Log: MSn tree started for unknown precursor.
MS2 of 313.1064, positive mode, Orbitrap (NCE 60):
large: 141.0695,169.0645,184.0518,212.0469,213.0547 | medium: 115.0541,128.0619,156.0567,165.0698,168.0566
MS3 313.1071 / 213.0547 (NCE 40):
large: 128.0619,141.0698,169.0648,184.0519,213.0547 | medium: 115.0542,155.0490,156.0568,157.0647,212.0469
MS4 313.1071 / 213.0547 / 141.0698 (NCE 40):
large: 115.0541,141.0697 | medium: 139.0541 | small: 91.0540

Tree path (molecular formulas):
C18H17O5+, minus C5H8O2 gives C13H9O3+
- Selected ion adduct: [M+H]+
- Anyone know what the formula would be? C18H16O5
- Tentative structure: CCOC(=O)C(C)Oc1ccc2c(c1)oc(=O)c1ccccc12
